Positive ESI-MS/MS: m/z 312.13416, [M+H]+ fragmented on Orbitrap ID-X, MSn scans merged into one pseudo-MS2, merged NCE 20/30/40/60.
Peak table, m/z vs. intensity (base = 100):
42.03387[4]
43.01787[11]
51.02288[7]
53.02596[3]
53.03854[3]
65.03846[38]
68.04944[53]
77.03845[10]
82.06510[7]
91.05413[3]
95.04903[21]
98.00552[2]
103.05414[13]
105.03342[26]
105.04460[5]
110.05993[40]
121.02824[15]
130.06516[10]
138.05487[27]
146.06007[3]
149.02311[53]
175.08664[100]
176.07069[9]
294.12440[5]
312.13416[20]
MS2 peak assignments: 175.08664 C10H11N2O+; 138.05487 C7H8NO2+; 110.05993 C6H8NO+; 95.04903 C6H7O+; 68.04944 C4H6N+
Determine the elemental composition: C17H17N3O3
Note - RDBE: 11
Identify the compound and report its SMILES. Cc1noc(C)c1CC(=O)NCc1cc(-c2ccccc2)on1
